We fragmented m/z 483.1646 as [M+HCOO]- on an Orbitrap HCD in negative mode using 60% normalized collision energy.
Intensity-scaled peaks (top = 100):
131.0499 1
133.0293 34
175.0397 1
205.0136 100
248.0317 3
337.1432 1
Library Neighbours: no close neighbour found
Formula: C25H26O7
Fragments: 248.0317 C12H8O6-, 133.0293 C8H5O2-
Class: Lipids and lipid-like molecules > Fatty Acyls > Fatty acid esters
Np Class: Shikimates and Phenylpropanoids > Lignans
Smiles: COC(=O)C1(Cc2ccc(O)c(CC=C(C)C)c2)OC(=O)C(OC)=C1c1ccc(O)cc1
Name: 2-O-methylbutyrolactone I
